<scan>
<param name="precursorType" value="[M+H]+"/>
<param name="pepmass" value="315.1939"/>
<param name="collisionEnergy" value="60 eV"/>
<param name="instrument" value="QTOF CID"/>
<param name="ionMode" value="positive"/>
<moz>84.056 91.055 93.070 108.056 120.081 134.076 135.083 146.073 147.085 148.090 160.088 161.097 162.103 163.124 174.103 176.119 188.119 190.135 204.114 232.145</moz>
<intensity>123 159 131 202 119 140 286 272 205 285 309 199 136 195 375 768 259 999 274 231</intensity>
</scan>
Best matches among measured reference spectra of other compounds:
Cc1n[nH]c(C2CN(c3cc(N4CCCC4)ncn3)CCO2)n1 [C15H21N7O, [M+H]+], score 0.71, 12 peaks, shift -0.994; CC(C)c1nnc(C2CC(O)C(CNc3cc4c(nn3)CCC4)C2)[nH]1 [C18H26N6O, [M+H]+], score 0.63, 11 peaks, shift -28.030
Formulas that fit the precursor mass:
C16H22N6O (+3.5 ppm), C12H28ClFN4O2 (-5.9 ppm), C21H24F2 (+6.4 ppm); 22 CHNOPSFCl formulas within 10 ppm
What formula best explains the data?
C16H22N6O
Canonical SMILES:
Cn1cnnc1C1CN(c2ncnc3c2CCCCC3)CCO1
Q: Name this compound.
4-{5H,6H,7H,8H,9H-cyclohepta[d]pyrimidin-4-yl}-2-(4-methyl-4H-1,2,4-triazol-3-yl)morpholine
